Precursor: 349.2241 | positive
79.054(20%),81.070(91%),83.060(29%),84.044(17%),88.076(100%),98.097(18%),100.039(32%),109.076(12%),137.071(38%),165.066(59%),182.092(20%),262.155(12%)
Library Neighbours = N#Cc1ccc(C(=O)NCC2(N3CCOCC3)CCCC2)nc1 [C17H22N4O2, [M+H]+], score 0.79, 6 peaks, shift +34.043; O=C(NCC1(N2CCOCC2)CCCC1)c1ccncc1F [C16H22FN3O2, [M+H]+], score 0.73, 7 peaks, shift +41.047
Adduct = [M+H]+
Candidate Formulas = C18H28N4O3 (+2.0 ppm), C16H33N2O4P (-2.8 ppm), C18H31ClF2N2 (+7.0 ppm), C13H26F2N8O (-8.4 ppm), C16H27F3N4O (+9.0 ppm); 22 CHNOPSFCl formulas within 10 ppm
Formula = C18H28N4O3
Fragments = 165.066 C8H9N2O2+, 137.071 C7H9N2O+, 88.076 C4H10NO+, 83.060 C4H7N2+, 81.070 C6H9+
Smiles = O=C(CCc1nc(C2CC2)no1)NCC1(N2CCOCC2)CCCC1
Instrument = Bruker timsTOF Pro 2
Collision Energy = 40 eV
Ccs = 178.8
